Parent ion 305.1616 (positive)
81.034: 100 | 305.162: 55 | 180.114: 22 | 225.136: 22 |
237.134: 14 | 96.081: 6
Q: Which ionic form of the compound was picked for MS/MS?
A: [M+H]+
Q: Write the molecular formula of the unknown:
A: C15H20N4O3
Q: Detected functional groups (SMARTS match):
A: lactam, secondary amine, furan
Q: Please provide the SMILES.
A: Cc1noc(CN2CCCCC(NCc3ccco3)C2=O)n1
Q: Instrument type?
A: Bruker timsTOF Pro 2
Q: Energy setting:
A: 20 eV
Q: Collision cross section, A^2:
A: 172.7
